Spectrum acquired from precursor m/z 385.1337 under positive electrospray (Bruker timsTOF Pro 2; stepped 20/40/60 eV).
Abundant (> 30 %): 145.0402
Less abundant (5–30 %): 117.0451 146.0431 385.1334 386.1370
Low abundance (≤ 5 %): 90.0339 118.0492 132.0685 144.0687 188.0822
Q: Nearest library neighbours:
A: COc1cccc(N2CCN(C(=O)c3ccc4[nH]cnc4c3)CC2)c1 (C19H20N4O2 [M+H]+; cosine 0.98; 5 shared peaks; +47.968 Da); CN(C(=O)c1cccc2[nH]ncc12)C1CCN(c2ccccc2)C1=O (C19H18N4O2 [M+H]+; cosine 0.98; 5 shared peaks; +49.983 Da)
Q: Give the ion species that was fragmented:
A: [M+H]+
Q: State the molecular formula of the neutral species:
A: C19H20N4O3S
Q: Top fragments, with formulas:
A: 145.0402 C8H5N2O+; 117.0451 C7H5N2+
Q: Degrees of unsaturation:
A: 12
Q: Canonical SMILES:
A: O=C(c1ccc2[nH]cnc2c1)N1CCC(NS(=O)(=O)c2ccccc2)CC1
